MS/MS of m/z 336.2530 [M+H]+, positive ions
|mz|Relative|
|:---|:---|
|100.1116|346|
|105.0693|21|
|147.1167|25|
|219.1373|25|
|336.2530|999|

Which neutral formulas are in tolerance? C20H33NO3 (-1.0 ppm), C15H34ClN5O (+1.6 ppm), C14H34N5O2P (+2.1 ppm), C13H33N7OS (-3.0 ppm), C17H34FNO4 (-4.4 ppm); 7 CHNOPSFCl formulas within 5 ppm. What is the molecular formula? C20H33NO3. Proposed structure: CCN(CC)CCOCCOC(=O)C(CC)(CC)c1ccccc1. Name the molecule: Oxeladin. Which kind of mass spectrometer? Orbitrap ID-X. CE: NCE 20%.
